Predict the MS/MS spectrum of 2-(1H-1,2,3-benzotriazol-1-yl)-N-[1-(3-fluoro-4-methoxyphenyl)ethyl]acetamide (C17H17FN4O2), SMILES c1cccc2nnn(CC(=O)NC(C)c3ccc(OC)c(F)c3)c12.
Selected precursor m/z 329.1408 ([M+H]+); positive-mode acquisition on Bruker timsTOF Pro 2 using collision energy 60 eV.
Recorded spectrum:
ion at 77.0393, 0.28
ion at 101.0394, 0.14
ion at 103.0550, 0.56
ion at 109.0453, 0.37 <C7H6F+>
ion at 118.0421, 0.14
ion at 120.0563, 0.98
ion at 121.0494, 0.22
ion at 137.0405, 0.12 <C8H6FO+>
ion at 138.0482, 1.00
ion at 153.0717, 0.86 <C9H10FO+>
